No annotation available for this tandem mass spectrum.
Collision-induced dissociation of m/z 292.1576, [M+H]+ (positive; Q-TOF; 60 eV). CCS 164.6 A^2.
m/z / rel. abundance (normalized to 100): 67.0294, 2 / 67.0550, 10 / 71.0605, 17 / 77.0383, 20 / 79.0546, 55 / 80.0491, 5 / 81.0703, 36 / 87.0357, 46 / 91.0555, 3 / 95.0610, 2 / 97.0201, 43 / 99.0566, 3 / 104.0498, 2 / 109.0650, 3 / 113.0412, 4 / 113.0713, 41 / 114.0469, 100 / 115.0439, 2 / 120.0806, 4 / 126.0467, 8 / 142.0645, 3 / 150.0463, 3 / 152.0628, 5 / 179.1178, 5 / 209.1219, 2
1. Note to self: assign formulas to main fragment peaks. 114.0469 C4H5FN3+, 113.0713 C5H9N2O+, 97.0201 C4H2FN2+, 81.0703 C6H9+, 79.0546 C6H7+
2. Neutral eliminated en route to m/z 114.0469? C10H14N2O
3. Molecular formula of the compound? C14H18FN5O
4. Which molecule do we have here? N-[(1S,3R)-3-[(5-ethyl-1,3,4-oxadiazol-2-yl)methyl]cyclopentyl]-5-fluoropyrimidin-2-amine
5. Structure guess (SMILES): CCc1nnc(CC2CCC(Nc3ncc(F)cn3)C2)o1
